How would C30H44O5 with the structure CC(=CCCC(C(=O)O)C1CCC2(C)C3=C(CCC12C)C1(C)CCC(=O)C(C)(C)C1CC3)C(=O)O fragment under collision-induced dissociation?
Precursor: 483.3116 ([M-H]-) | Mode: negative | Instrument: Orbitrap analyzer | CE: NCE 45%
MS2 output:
73.0290 = 2 (C3H5O2-)
111.0448 = 3 (C6H7O2-)
371.2566 = 11 (C24H35O3-)
421.3091 = 2 (C29H41O2-)
439.3196 = 100 (C29H43O3-)
